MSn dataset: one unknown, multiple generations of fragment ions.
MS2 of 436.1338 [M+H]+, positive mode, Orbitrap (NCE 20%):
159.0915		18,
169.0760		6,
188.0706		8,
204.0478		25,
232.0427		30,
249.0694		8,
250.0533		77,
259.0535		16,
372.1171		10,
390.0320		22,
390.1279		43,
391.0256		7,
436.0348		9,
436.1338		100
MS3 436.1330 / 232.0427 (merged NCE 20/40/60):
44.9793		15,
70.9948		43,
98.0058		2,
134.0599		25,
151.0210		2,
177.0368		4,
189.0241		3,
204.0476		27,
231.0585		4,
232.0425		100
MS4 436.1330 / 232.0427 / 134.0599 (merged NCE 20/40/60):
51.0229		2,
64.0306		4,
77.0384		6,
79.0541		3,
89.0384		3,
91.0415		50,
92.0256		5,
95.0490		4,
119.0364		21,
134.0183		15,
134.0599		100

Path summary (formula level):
C23H22N3O4S+, minus C11H12N2O2 gives C12H10NO2S+
FORMULA: C23H21N3O4S
SMILES: COc1ccc(-c2nc(CC(=O)NC(Cc3c[nH]c4ccccc34)C(=O)O)cs2)cc1
